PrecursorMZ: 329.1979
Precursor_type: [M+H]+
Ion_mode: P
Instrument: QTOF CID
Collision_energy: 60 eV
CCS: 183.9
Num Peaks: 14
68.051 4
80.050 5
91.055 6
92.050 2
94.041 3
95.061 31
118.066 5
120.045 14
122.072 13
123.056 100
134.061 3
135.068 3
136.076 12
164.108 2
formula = C18H24N4O2
smiles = CCOc1ccccc1N1CCN(C(=O)c2c[nH]c(CC)n2)CC1
